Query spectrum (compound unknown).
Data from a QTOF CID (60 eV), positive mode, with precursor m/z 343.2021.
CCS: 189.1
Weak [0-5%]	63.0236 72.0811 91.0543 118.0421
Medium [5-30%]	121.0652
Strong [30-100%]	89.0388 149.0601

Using [M+H]+, the arithmetic 343.2021 - 1.0073 gives 342.1948 Da for M.
Mass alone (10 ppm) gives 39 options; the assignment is C20H26N2O3, error +1.4 ppm, RDBE 9.
Top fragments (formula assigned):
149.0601 C9H9O2+, loss of C11H18N2O
121.0652 C8H9O+, loss of C12H18N2O2
118.0421 C8H6O+, loss of C12H21N2O2
89.0388 C7H5+, loss of C13H22N2O3
Fragment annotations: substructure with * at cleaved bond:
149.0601 *C(=O)c1ccc(COC)cc1
121.0652 *c1ccc(COC)cc1
118.0421 *Cc1ccc(C(*)=O)cc1
89.0388 *Cc1ccc(*)cc1
Annotated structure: 4-(methoxymethyl)-N-[2-(5-methylfuran-2-yl)-2-(pyrrolidin-1-yl)ethyl]benzamide (C20H26N2O3), O(C)Cc1ccc(C(=O)NCC(c2ccc(C)o2)N2CCCC2)cc1
